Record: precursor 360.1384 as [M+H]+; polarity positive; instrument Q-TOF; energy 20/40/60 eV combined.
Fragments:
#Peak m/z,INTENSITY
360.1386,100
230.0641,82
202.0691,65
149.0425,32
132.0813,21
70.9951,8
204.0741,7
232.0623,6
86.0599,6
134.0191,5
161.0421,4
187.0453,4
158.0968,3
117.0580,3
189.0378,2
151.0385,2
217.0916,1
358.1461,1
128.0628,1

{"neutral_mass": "359.1304", "precursor_ion": "C18H22N3O3S+", "fragments": "230.0641 C13H12NOS+, 202.0691 C12H12NS+, 187.0453 C11H9NS+, 86.0599 C4H8NO+", "formula": "C18H21N3O3S", "rdbe": "10", "groups": "amide; benzene ring; morpholine; thiazole", "smiles": "Cc1ccc(-c2nc(C)c(C(=O)N3CCOC(C(N)=O)C3)s2)c(C)c1"}
